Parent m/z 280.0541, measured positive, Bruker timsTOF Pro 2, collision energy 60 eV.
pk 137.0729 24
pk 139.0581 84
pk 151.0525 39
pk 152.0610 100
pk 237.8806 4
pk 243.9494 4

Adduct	[M+H]+
Neutral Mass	279.0466
Candidate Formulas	C15H9N3OS (+0.7 ppm), C9H12Cl2FN5 (+5.2 ppm), C10H15FNO3PS (-9.3 ppm); 44 CHNOPSFCl formulas within 10 ppm
Formula	C15H9N3OS
Smiles	O=c1c(=Cc2cccc3ccccc23)sc2ncnn12
